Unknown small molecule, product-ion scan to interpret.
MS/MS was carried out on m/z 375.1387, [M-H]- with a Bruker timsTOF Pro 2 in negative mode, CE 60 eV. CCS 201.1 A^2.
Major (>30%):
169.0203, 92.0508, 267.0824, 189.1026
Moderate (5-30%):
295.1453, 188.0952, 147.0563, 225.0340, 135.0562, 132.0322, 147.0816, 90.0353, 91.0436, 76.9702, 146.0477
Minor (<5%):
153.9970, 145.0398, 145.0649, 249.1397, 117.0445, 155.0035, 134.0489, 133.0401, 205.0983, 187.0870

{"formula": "C19H24N2O4S", "smiles": "CC(CO)(CNC(=O)c1ccc(NS(C)(=O)=O)cc1)Cc1ccccc1"}
